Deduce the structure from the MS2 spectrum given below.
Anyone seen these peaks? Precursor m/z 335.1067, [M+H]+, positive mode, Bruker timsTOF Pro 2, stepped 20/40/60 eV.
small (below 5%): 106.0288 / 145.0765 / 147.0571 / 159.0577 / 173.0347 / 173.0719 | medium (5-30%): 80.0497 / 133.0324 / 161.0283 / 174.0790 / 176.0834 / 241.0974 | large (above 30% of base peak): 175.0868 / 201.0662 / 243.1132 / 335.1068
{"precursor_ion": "C16H19N2O4S+", "fragments": "243.1132 C14H15N2O2+, 201.0662 C11H9N2O2+, 175.0868 C10H11N2O+", "formula": "C16H18N2O4S", "rdbe": "9", "smiles": "c1(C2CC2)nc2ccc(NC(=O)CC3CCS(=O)(=O)C3)cc2o1"}
